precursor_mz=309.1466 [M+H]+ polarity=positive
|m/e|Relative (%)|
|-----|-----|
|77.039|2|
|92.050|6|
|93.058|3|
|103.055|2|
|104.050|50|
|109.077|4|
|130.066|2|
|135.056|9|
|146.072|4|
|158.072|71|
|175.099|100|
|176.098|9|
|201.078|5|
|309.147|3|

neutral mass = 308.1386
candidate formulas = C15H29ClS2 (-1.9 ppm), C16H16N6O (+2.5 ppm), C18H22F2S (-5.5 ppm), C15H20N2O5 (+6.8 ppm), C18H25ClS (+9.0 ppm); 37 CHNOPSFCl formulas within 10 ppm
formula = C16H16N6O
precursor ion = C16H17N6O+
fragments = 201.078 C10H9N4O+; 175.099 C9H11N4+; 158.072 C9H8N3+; 135.056 C7H7N2O+; 92.050 C6H6N+
groups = urea; benzene ring; pyridine
name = 3-[(3-phenyl-1H-1,2,4-triazol-5-yl)methyl]-1-[(pyridin-3-yl)methyl]urea
smiles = c1cccc(-c2n[nH]c(CNC(=O)NCc3cccnc3)n2)c1
instrument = Bruker timsTOF Pro 2
collision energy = 20/40/60 eV combined
ccs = 167.4
